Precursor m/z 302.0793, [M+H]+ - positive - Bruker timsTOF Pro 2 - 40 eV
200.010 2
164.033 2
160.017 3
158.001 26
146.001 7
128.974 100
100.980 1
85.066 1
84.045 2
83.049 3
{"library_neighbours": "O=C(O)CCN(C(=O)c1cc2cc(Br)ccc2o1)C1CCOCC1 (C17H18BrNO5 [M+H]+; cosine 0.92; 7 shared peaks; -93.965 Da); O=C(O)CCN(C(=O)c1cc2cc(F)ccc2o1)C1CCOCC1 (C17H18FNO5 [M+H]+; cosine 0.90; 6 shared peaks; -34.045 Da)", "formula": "C13H16ClNO5", "precursor_ion": "C13H17ClNO5+", "fragments": "158.001 C6H5ClNO2+, 146.001 C5H5ClNO2+, 128.974 C5H2ClO2+, 83.049 C5H7O+", "groups": "carboxylic acid; amide; furan; aryl chloride", "smiles": "O=C(O)CCN(C(=O)c1ccc(Cl)o1)C1CCOCC1"}
